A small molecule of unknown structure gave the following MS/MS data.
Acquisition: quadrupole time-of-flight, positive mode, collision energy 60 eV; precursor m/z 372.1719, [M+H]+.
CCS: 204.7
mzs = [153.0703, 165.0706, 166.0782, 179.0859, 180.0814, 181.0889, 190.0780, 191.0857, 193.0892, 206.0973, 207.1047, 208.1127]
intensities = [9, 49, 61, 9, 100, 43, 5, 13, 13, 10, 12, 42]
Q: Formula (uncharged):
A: C23H21N3O2
Q: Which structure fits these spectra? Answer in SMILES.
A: N(c1ccc2c(c1)Cc1ccccc1-2)C(C)C(=O)Nc1ccc(C(N)=O)cc1
Q: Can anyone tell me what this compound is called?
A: 4-{2-[(9H-fluoren-2-yl)amino]propanamido}benzamide
